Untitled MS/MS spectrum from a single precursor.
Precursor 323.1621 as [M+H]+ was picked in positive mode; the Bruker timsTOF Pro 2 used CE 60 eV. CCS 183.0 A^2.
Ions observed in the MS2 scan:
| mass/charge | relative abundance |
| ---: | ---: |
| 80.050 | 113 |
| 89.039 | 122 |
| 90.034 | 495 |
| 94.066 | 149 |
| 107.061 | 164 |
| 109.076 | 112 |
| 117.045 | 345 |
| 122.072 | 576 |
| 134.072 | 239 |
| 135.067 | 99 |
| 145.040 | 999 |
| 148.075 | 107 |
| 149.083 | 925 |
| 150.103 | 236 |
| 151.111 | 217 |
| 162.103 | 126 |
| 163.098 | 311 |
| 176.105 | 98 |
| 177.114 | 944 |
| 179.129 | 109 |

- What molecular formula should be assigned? C17H18N6O
- Which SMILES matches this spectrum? C1c2cc(NCC)nnc2CCN1C(=O)c1n[nH]c2ccccc12
